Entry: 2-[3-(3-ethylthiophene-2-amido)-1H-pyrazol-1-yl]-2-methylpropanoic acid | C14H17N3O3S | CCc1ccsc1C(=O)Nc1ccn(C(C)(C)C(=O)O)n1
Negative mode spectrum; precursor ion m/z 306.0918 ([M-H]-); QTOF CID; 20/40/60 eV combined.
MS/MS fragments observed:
mz,intensity
154.0332,100
306.0924,53
220.0551,17
108.0208,15
111.0271,4
107.0624,3
